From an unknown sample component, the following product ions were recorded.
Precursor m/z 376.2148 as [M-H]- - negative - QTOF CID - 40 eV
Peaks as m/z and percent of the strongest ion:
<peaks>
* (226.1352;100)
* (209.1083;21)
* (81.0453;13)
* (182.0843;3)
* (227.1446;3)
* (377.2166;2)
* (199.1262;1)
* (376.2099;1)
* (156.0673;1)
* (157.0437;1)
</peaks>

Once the [M-H]- adduct is accounted for, M = 376.2148 + 1.0073 = 377.2221 Da.
32 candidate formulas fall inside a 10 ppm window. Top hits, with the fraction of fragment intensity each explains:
C22H27N5O +1.4 ppm, 98%
C19H28FN5O2 -1.7 ppm, 99%
C20H32N3O2P -3.0 ppm, 99%
C19H31N5OS -7.6 ppm, 99%
Parsimony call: C22H27N5O (+1.4 ppm, RDBE 12) beats C19H28FN5O2, which covers the fragments equally but needs more heteroatom kinds.
Interpreting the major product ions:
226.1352 C14H16N3-, loss of C8H10N2O
209.1083 C14H13N2-, loss of C8H13N3O
81.0453 C4H5N2-, loss of C18H21N3O
Bond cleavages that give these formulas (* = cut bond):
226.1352 *N1CCCCC1c1nc(-c2ccccc2)c[nH]1
209.1083 *CCCCC(*)c1nc(-c2ccccc2)c[nH]1
81.0453 *n1ccnc1C
Solution: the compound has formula C22H27N5O and SMILES O=C(CCCn1ccnc1C)N1CCCCC1c1nc(-c2ccccc2)c[nH]1.
